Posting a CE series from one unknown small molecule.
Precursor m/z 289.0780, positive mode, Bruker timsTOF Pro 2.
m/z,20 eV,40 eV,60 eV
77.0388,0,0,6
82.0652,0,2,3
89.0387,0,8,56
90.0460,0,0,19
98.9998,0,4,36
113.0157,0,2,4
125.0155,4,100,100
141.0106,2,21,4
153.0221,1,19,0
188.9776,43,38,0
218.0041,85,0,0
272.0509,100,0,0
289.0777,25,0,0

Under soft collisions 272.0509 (C12H15ClNO2S+) leads; under hard collisions 125.0155 (C7H6Cl+) leads.
Identify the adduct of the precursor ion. [M+H]+. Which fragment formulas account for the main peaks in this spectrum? 272.0509 C12H15ClNO2S+, 218.0041 C8H9ClNO2S+, 188.9776 C7H6ClO2S+, 125.0155 C7H6Cl+, 90.0460 C7H6+, 89.0387 C7H5+. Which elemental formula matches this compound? C12H17ClN2O2S. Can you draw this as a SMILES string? S(=O)(=O)(c1ccc(C)cc1Cl)N1CCC(N)CC1.
